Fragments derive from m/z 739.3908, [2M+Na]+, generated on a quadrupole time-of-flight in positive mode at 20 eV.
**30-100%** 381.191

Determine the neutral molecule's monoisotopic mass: 358.2005
Which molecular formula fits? C19H26N4O3
